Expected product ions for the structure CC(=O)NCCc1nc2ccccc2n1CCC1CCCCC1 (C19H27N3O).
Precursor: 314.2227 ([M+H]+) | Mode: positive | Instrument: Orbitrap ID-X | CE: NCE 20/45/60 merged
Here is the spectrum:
strong (>30%): 255.186 314.223 145.076
medium (5-30%): 69.070 159.091 55.054 272.213 243.186 133.076
weak (<5%): 108.044 144.055 150.091
